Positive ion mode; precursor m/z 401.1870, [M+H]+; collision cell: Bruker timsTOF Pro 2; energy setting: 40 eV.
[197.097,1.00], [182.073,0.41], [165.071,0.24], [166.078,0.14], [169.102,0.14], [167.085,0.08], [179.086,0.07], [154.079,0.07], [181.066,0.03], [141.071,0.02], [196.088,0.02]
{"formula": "C25H24N2O3", "smiles": "C(=O)(NC(c1ccccc1)c1cccc(OC)c1)c1ccc2c(c1)CCC(=O)N2C"}
